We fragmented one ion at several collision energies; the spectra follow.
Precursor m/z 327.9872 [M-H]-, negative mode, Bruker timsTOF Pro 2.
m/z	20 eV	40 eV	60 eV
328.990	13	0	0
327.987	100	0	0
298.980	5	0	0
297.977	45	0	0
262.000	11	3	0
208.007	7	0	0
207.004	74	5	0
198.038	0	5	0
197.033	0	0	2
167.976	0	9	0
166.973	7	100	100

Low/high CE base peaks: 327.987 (C13H11ClNO3S2-) / 166.973 (C8H4ClS-).
Annotate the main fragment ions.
297.977 C12H9ClNO2S2-, 262.000 C12H8NO2S2-, 166.973 C8H4ClS-
State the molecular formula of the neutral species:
C13H12ClNO3S2
SMILES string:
C12COCC1C2NS(=O)(=O)c1sc2ccccc2c1Cl
Chemical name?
3-chloro-N-[(1R,5S,6R)-3-oxabicyclo[3.1.0]hexan-6-yl]-1-benzothiophene-2-sulfonamide
